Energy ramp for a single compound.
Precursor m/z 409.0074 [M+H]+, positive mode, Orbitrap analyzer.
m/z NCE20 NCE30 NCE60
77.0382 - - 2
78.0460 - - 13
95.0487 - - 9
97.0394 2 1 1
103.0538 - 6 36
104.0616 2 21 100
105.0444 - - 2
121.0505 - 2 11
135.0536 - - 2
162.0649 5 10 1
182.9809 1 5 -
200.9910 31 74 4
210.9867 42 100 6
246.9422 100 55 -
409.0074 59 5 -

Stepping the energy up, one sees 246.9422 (C8H8BrO2S+) lose its lead to 104.0616 (C8H8+).
Label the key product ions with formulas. 246.9422 C8H8BrO2S+, 104.0616 C8H8+, 103.0538 C8H7+. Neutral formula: C14H13BrN6O2S. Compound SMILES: CCc1cc(S(=O)(=O)Nc2ncnn2-c2ncccn2)ccc1Br.
